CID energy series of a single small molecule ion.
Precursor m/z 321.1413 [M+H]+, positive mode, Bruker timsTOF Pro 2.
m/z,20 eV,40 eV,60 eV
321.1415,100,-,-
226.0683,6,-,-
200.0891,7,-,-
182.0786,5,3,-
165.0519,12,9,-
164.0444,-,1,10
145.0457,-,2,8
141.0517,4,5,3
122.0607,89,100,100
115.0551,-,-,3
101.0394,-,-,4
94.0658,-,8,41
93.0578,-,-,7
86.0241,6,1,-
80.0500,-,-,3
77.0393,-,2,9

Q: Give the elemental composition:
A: C17H18F2N2O2
Q: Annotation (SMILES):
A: Cc1cc(C)c(C(=O)N2CC(O)CC2c2ccc(F)c(F)c2)[nH]1
Q: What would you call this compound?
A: 5-(3,4-difluorophenyl)-1-(3,5-dimethyl-1H-pyrrole-2-carbonyl)pyrrolidin-3-ol
